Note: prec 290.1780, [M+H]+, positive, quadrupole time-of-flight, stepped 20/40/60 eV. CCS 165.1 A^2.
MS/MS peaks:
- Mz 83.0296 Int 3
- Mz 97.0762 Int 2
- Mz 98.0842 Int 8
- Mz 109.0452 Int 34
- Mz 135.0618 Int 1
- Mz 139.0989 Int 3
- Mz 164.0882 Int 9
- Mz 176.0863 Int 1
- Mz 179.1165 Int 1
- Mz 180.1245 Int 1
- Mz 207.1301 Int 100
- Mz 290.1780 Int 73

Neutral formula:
C15H20FN5
Enter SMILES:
Cc1nc(CN2CCN(Cc3cccc(F)c3)CC2)n[nH]1
